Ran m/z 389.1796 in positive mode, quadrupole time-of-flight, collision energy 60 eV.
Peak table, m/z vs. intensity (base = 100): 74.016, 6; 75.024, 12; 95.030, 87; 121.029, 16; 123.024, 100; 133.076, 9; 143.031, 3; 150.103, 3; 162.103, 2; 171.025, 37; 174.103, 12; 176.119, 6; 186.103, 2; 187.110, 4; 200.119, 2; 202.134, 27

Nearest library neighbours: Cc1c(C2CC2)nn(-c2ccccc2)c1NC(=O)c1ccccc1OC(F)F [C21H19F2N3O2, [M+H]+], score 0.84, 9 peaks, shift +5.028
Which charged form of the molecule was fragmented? [M+H]+
Elemental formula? C20H22F2N4O2
Fragment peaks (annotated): 171.025 C8H5F2O2+, 123.024 C7H4FO+, 95.030 C6H4F+
Identify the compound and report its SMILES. O=C(c1ccccc1OC(F)F)N1CCN(c2ncc3c(n2)CCCC3)CC1
Compound: 2-{4-[2-(difluoromethoxy)benzoyl]piperazin-1-yl}-5,6,7,8-tetrahydroquinazoline
